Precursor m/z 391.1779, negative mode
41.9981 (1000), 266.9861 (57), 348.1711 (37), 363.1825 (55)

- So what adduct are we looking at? [M-H]-
- Predicted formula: C22H24N4O3
- Assign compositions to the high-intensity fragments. 363.1825 C21H23N4O2-; 348.1711 C21H22N3O2-; 41.9981 CNO-
- Structure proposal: CN(Cc1ccc(C(=O)NC2CC2)cc1)C(=O)c1cccc(N2CCNC2=O)c1
- Instrument: Orbitrap ID-X
- CE: NCE 30%
